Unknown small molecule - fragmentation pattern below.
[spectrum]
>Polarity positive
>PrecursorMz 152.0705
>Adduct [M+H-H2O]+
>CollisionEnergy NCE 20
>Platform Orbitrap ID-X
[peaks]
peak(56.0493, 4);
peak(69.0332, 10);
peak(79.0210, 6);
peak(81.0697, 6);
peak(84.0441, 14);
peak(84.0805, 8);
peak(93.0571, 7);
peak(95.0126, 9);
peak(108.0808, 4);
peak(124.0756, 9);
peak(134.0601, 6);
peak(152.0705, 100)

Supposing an [M+H-H2O]+ ion, M works out to 152.0705 + 17.0033 = 169.0738 Da.
We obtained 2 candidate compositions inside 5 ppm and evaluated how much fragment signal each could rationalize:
C8H11NO3 -0.6 ppm, 93%
C8H11NO3 explains the most fragment signal, so it is taken as the formula (-0.6 ppm, 4 rings plus double bonds).
Assign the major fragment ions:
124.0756 C7H10NO+, loss of carbon monoxide (CO)
95.0126 C5H3O2+, loss of C3H7N
84.0805 C5H10N+, loss of C3O2
84.0441 C4H6NO+, loss of C4H4O
69.0332 C4H5O+, loss of C4H5NO
Each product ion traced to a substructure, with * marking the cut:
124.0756 *C1(C(=O)NC2CC2)CC1
95.0126 *C(=O)C1(C(*)=O)CC1
84.0441 *C(=O)NC1CC1
This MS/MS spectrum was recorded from O=C(O)C1(C(=O)NC2CC2)CC1, which has the formula C8H11NO3.
